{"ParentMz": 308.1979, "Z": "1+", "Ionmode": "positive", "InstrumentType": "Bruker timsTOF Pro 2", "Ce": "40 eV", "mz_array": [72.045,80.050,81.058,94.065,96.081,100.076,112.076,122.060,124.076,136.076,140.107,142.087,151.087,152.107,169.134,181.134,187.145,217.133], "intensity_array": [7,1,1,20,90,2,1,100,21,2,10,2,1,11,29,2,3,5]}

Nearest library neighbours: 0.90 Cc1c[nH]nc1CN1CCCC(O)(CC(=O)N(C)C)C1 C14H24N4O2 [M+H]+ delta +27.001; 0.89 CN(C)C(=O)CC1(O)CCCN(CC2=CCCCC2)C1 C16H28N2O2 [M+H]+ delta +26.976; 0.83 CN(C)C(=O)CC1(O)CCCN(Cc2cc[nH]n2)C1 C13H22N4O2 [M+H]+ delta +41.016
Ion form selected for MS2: [M+H]+
Monoisotopic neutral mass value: 307.1896
Empirical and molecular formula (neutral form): C16H25N3O3
Substructure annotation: amide, alcohol, tertiary amine, pyridine, piperidine
Proposed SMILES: Cc1ccc(O)c(CN2CCCC(O)(CC(=O)N(C)C)C2)n1
